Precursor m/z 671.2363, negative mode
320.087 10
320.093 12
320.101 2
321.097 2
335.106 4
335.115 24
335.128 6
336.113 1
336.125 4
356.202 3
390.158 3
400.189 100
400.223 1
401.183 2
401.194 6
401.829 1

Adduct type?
[2M-H]-
Molecule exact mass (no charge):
336.1222
Assigned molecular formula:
C18H16N4O3
Which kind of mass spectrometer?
Bruker timsTOF Pro 2
Which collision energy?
stepped 20/40/60 eV
Collision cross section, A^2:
271.2
